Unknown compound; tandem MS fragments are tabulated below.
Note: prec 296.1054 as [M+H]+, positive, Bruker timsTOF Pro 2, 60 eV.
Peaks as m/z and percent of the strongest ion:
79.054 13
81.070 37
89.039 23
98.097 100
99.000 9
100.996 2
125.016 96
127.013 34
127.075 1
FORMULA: C15H18ClNO3
NAME: 1-[2-(4-chlorophenyl)acetamido]cyclohexane-1-carboxylic acid
SMILES: O=C(Cc1ccc(Cl)cc1)NC1(C(=O)O)CCCCC1
